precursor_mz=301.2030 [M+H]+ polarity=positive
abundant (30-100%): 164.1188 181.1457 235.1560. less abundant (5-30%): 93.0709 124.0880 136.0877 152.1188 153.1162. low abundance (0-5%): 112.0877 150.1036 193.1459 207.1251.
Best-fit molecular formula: C17H24N4O. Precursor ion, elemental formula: C17H25N4O+. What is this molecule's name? 1-{bicyclo[2.2.1]hept-5-ene-2-carbonyl}-3-(4-ethyl-4H-1,2,4-triazol-3-yl)piperidine. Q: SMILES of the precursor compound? c1nnc(C2CCCN(C(=O)C3CC4C=CC3C4)C2)n1CC. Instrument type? Bruker timsTOF Pro 2. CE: 40 eV. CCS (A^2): 171.4.
